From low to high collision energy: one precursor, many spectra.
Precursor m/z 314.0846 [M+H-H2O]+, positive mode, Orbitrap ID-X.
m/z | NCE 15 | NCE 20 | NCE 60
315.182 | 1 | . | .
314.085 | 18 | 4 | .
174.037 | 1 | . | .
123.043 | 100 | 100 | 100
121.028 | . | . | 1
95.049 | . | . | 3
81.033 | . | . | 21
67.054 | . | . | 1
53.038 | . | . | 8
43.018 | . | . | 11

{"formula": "C17H17NO4S", "smiles": "Cc1cc(C(=O)NCC(O)(c2ccoc2)c2cccs2)c(C)o1"}
